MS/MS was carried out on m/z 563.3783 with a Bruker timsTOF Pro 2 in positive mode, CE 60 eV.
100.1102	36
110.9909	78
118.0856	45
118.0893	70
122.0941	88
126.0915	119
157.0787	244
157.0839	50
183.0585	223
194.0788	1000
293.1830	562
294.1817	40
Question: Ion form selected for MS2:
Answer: [2M+Na]+
Question: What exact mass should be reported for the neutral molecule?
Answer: 270.1943
Question: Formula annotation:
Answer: C14H26N2O3
Question: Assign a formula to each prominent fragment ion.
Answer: 293.1830 C14H26N2NaO3+, 194.0788 C8H13NNaO3+, 126.0915 C7H12NO+, 122.0941 C6H13NNa+, 118.0856 C5H12NO2+, 100.1102 C6H14N+
Question: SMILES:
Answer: CCC(CC)(CNC(=O)N1CCCC1(C)C)C(=O)O
